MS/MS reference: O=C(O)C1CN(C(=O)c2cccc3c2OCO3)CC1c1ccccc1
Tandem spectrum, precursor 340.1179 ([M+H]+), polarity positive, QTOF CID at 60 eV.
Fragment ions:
{"productMz": [65.0392, 93.0342, 119.0128, 121.0289, 149.0238],
 "abundance": [14, 4, 2, 19, 100],
 "ion": ["C5H5+", "C6H5O+", "C7H3O2+", "C7H5O2+", "C8H5O3+"]}
Collision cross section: 177.6
